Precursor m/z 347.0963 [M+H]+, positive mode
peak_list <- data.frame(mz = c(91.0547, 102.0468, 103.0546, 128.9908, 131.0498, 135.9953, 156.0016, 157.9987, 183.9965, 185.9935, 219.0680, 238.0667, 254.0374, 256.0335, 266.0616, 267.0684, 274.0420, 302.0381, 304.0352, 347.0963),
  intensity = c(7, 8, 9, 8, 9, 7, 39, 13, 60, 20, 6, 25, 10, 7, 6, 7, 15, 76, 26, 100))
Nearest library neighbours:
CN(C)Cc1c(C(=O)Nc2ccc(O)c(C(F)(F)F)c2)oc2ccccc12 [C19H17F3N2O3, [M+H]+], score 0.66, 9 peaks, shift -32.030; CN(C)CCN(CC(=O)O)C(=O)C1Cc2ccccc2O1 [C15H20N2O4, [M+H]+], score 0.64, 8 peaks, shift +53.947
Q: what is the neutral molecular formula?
C18H16ClFN2O2
Can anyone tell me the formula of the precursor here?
C18H17ClFN2O2+
Neutral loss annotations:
C2H7N (dimethylamine or ethylamine) to 302.0381
Structure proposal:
CN(C)Cc1c(C(=O)Nc2ccc(Cl)cc2F)oc2ccccc12
So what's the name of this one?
N-(4-chloro-2-fluorophenyl)-3-[(dimethylamino)methyl]-1-benzofuran-2-carboxamide
Which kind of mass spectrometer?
Bruker timsTOF Pro 2
CE:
20/40/60 eV combined
CCS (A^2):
183.3
